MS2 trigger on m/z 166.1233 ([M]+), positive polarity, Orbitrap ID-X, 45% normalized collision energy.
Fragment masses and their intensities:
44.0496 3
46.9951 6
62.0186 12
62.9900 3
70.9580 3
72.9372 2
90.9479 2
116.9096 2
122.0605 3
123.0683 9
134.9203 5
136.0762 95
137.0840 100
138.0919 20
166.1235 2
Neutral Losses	C2H4 (ethylene) to 138.0919
Formula	C10H16NO+
Smiles	CC[N+](C)(C)c1cccc(O)c1
Name	edrophonium
